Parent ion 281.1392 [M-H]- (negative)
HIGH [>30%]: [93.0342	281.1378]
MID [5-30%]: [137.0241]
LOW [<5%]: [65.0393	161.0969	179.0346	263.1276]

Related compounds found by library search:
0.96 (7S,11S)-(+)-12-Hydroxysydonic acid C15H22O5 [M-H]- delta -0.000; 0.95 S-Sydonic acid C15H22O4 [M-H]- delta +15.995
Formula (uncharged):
C15H22O5
Based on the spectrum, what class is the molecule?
Lipids and lipid-like molecules > Prenol lipids > Sesquiterpenoids
Assign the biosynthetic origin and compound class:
Terpenoids > Sesquiterpenoids
Compound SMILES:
CC(C)(O)CCCC(C)(O)c1ccc(C(=O)O)cc1O
Name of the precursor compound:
Hydroxysydonic acid
Instrument:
Orbitrap ID-X
Collision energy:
NCE 20/45/60 merged
